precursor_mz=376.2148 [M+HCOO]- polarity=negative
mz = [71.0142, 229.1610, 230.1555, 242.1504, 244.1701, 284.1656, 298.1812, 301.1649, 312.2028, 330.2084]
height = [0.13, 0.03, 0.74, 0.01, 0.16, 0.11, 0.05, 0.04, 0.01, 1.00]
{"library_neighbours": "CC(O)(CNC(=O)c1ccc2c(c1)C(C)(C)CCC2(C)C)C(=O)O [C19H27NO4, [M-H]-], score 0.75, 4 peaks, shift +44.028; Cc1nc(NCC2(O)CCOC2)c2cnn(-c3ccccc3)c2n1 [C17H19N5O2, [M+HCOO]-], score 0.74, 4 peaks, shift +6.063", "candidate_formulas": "C18H26FN5 (-1.9 ppm), C13H29N7OS (+3.5 ppm), C20H29NO3 (+5.6 ppm), C18H31F2NS (+6.2 ppm), C14H30N5O2P (+8.7 ppm); 13 CHNOPSFCl formulas within 10 ppm", "formula": "C20H29NO3", "fragments": "330.2084 C20H28NO3-, 244.1701 C16H22NO-, 230.1555 C15H20NO-", "smiles": "C(NC(=O)c1ccc2c(c1)C(C)(C)CCC2(C)C)C1(O)CCOC1", "name": "N-[(3-hydroxyoxolan-3-yl)methyl]-5,5,8,8-tetramethyl-5,6,7,8-tetrahydronaphthalene-2-carboxamide", "instrument": "Bruker timsTOF Pro 2", "collision_energy": "40 eV", "ccs": "198.2"}
